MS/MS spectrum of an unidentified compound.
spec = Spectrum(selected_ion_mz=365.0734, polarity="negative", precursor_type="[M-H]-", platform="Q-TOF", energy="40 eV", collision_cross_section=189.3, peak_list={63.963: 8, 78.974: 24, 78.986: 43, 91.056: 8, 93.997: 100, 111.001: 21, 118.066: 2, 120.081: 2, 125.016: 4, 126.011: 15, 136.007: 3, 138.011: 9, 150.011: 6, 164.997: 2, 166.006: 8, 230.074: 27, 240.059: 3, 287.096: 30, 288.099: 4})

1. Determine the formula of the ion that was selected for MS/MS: C17H18ClN2O3S-
2. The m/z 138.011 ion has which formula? C7H5ClN-
3. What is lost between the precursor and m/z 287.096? CH2O2S
4. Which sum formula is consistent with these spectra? C17H19ClN2O3S
5. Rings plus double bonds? 9
6. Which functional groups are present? amide, aniline nitrogen, sulfonamide, benzene ring, aryl chloride
7. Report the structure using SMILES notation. Cc1ccc(CNC(=O)CN(c2ccc(Cl)cc2)S(C)(=O)=O)cc1
